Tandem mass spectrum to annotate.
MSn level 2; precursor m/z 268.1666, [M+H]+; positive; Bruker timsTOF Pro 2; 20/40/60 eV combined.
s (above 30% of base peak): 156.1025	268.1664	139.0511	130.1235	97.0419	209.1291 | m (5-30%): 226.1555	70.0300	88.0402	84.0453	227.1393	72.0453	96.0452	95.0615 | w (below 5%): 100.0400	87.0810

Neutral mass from [M+H]+: 268.1666 - 1.0073 = 267.1593 Da.
Candidates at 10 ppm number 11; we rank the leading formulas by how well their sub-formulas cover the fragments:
C13H21N3O3 +3.9 ppm, 90%
C7H22N7O2P +7.7 ppm, 79%
C8H22ClN7O +7.1 ppm, 51%
C8H19F2N7O -9.7 ppm, 51%
C10H22FN3O4 -0.4 ppm, 31%
The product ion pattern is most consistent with C13H21N3O3 (mass error +3.9 ppm, RDBE 5).
Explaining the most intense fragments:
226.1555 C11H20N3O2+, loss of C2H2O
209.1291 C11H17N2O2+, loss of C2H5NO
156.1025 C8H14NO2+, loss of C5H8N2O
139.0511 C6H7N2O2+, loss of C7H15NO
130.1235 C7H16NO+, loss of C6H6N2O2
97.0419 C4H5N2O+, loss of C9H17NO2
70.0300 C3H4NO+, loss of C10H18N2O2
Each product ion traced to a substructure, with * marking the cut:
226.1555 *C(CCC)CN(*)C(=O)NCc1cnc(C)o1
156.1025 *C(=O)N1CCOC(CCC)C1
139.0511 *C(=O)NCc1cnc(C)o1
130.1235 *N1CCOC(CCC)C1
Top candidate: N-[(2-methyl-1,3-oxazol-5-yl)methyl]-2-propylmorpholine-4-carboxamide, C13H21N3O3, SMILES n1cc(CNC(=O)N2CCOC(CCC)C2)oc1C
